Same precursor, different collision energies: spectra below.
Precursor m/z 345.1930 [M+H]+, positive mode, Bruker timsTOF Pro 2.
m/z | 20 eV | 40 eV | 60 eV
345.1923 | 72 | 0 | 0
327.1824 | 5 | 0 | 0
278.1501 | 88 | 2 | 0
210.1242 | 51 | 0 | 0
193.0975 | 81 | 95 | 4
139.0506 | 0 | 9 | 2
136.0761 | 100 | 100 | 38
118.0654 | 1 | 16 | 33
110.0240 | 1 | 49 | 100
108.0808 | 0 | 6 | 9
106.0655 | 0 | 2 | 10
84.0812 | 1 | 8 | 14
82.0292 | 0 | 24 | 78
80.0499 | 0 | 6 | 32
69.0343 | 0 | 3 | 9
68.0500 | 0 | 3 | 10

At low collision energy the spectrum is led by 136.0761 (C8H10NO+); at high energy, 110.0240 (C5H4NO2+) takes over.
fragments	278.1501 C14H20N3O3+; 210.1242 C10H16N3O2+; 193.0975 C10H13N2O2+; 136.0761 C8H10NO+; 118.0654 C8H8N+; 110.0240 C5H4NO2+; 106.0655 C7H8N+; 84.0812 C5H10N+
formula	C18H24N4O3
smiles	Cc1cc(C(=O)N2CCCC(NC(=O)CCCn3cccc3)C2)on1
